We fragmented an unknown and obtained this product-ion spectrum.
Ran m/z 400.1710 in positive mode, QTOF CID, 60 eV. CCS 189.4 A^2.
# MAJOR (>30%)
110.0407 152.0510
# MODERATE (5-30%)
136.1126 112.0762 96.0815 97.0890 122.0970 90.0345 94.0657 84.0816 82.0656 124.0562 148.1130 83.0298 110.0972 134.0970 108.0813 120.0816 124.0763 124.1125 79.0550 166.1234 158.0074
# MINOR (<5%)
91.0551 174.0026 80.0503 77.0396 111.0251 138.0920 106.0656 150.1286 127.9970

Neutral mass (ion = [M+H]+): 400.1710 - 1.0073 = 399.1637 Da.
Accurate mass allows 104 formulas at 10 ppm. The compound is C18H26FN3O4S (+2.3 ppm, 7 rings plus double bonds).
Here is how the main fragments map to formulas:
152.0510 C8H7FNO+, loss of C10H20N2O3S
136.1126 C9H14N+, loss of C9H13FN2O4S
112.0762 C6H10NO+, loss of C12H17FN2O3S
110.0407 C6H5FN+, loss of C12H22N2O4S
97.0890 C6H11N+, loss of C12H16FN2O4S
96.0815 C6H10N+, loss of C12H17FN2O4S
84.0816 C5H10N+, loss of C13H17FN2O4S; tetrahydropyridinium (piperidine type)
Putative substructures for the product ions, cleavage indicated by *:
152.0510 *c1ccc(F)c(NC(C)=O)c1
112.0762 *C(*)C1CC(N)CCO1
110.0407 *Nc1cc(*)ccc1F
84.0816 *C1CCCCN1*
In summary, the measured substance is O=C(C)Nc1cc(S(=O)(=O)N2CCCCC2C2CC(N)CCO2)ccc1F, of composition C18H26FN3O4S.
